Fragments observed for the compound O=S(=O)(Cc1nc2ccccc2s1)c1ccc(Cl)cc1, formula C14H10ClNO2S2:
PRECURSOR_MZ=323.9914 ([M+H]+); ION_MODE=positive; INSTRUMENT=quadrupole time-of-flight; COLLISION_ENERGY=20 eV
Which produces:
m/e | Height
149.030 | 999
323.992 | 704
148.022 | 507
158.968 | 196
164.017 | 42
CCS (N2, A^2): 168.7
